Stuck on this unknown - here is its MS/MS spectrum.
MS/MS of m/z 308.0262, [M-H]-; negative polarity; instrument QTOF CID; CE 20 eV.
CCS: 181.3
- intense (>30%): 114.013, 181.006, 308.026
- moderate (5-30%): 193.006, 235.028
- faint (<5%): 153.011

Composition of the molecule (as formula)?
C13H12ClN3O2S
Elucidated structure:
Cc1nsc(NC(=O)C2COc3ccc(Cl)cc3C2)n1
